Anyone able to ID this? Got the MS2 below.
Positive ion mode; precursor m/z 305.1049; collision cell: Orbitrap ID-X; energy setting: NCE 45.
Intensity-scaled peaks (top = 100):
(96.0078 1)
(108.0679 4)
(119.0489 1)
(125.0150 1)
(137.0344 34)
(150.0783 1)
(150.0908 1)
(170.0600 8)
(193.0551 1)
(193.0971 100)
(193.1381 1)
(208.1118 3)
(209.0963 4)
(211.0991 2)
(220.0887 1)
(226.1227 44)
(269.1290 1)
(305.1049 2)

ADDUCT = [M+H]+
FORMULA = C16H17ClN2O2
SMILES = CC1(C)CC(=O)C2=C(C1)NC(=O)NC2c1ccccc1Cl
NAME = 4-(2-chlorophenyl)-7,7-dimethyl-4,6,7,8-tetrahydroquinazoline-2,5(1H,3H)-dione
